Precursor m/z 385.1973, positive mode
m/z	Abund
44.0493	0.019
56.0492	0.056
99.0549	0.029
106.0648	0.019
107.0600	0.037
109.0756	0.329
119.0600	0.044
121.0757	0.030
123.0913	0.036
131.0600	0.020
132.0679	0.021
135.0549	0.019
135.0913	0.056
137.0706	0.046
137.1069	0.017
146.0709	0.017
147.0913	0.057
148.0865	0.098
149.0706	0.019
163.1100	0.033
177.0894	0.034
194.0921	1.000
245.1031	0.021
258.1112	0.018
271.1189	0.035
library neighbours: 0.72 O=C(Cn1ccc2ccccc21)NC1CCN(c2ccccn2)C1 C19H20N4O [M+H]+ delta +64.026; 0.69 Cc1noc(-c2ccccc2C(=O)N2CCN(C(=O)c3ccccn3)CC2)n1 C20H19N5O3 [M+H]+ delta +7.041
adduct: [M+H]+
formula: C19H24N6O3
fragments: 194.0921 C9H12N3O2+; 148.0865 C8H10N3+; 109.0756 C6H9N2+
smiles: C1CN(c2ccnc(C(=O)NC3CCOC3c3cnn(C)c3C)c2)CC(=O)N1
instrument: Orbitrap ID-X
collision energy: NCE 60%
